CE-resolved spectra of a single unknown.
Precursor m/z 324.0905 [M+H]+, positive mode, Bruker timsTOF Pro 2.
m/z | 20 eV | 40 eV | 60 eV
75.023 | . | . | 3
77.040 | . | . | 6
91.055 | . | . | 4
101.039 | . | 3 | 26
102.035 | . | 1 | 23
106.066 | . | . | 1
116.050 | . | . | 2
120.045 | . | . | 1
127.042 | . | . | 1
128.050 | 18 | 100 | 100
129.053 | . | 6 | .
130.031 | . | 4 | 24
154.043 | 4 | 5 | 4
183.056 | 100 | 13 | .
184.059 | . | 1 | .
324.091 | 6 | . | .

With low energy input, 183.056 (C11H7N2O+) is the prominent product ion; with high energy input, 128.050 (C9H6N+) is.
FORMULA: C18H14ClN3O
SMILES: Cc1ccc(NCc2ncc(-c3ccc(C#N)cc3)o2)c(Cl)c1
